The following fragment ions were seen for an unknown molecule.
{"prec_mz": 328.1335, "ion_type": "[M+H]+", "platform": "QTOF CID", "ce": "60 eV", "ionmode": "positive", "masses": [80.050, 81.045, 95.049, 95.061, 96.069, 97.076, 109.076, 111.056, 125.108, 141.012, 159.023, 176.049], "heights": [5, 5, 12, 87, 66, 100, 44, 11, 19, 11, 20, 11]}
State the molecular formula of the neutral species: C14H21N3O4S. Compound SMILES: CCn1nc(C)c(S(=O)(=O)NC(COC)c2ccco2)c1C. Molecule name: 1-ethyl-N-[1-(furan-2-yl)-2-methoxyethyl]-3,5-dimethyl-1H-pyrazole-4-sulfonamide.
